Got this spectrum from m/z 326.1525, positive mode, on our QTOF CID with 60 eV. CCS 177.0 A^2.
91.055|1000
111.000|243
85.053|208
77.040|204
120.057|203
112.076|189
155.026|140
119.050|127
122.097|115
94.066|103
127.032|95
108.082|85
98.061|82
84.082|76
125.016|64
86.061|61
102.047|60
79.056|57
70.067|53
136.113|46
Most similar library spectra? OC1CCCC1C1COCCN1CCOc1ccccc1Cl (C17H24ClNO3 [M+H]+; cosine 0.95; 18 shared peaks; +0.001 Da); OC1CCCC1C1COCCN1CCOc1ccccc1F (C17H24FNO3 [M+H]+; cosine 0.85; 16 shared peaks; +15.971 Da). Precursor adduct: [M+H]+. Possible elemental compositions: C12H21F2N3O5 (+0.9 ppm), C17H24ClNO3 (+2.3 ppm), C16H24NO4P (+2.9 ppm), C12H21F6NO2 (-7.5 ppm), C10H20F5N3O3 (+8.4 ppm); 36 CHNOPSFCl formulas within 10 ppm. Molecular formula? C17H24ClNO3. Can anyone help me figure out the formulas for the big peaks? 111.000 C6H4Cl+, 91.055 C7H7+, 85.053 C4H7NO+. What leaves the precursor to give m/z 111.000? C11H21NO3. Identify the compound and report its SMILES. OC1CCCC1C1COCCN1CCOc1cccc(Cl)c1.
